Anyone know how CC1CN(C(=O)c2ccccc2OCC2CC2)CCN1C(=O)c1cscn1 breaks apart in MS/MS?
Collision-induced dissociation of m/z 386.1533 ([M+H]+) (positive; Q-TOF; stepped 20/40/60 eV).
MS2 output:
m/z 111.0019 / 7; 111.9861 / 20; 121.0292 / 42; 147.0811 / 5; 155.0281 / 43; 169.0438 / 7; 175.0762 / 16; 195.0595 / 6; 212.0859 / 100; 266.1331 / 10; 332.1072 / 49; 386.1542 / 42
CCS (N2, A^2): 189.8
